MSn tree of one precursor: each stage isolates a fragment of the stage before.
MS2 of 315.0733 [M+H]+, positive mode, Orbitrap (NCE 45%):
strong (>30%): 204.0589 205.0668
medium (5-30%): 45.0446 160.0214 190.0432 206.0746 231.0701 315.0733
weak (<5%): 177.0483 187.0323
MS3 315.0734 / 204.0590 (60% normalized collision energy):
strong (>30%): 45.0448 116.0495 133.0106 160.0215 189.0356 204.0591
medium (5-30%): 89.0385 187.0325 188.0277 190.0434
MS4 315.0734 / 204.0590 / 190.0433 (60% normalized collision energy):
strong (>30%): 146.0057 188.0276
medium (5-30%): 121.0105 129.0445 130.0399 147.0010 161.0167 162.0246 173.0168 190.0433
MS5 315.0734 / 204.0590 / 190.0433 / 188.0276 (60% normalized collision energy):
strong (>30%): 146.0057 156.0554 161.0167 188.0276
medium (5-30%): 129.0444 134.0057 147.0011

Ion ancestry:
C15H15N4S2+, minus C5H5NS gives C10H10N3S+, minus CH2 gives C9H8N3S+, minus H2 gives C9H6N3S+
1. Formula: C15H14N4S2
2. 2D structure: C(=NNc1ncnc2sc3c(c12)CCCC3)c1cccs1
